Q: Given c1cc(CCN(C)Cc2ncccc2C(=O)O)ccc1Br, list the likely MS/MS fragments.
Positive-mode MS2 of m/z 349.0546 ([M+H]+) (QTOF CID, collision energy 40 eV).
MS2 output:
78.0468:2 80.0503:2 94.0659:6 103.0549:5 104.0626:66 108.0449:5 124.0402:3 136.0397:15 182.9808:100 226.0229:17 349.0542:2
CCS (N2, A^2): 166.5
